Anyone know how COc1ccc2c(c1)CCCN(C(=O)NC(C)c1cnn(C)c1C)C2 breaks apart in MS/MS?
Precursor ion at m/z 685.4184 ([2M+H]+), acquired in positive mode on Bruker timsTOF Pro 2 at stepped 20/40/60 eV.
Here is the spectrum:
strong (>30%): 343.2122
medium (5-30%): 147.0659 204.1020
Collision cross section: 244.1
